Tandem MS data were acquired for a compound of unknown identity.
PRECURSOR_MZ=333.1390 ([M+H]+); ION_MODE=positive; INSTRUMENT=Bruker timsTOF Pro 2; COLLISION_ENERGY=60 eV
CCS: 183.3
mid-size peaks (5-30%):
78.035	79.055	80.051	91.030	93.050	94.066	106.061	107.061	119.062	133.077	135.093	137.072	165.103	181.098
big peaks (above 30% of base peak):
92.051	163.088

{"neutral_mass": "332.1307", "precursor_ion": "C16H21N4O2S+", "fragments": "163.088 C9H11N2O+; 135.093 C8H11N2+; 119.062 C7H7N2+", "formula": "C16H20N4O2S", "rdbe": "9", "groups": "amide; aniline nitrogen; pyridine; morpholine; thiazole", "smiles": "c1(C(=O)Nc2nc(CC)c(C)s2)cc(N2CCOCC2)ccn1"}
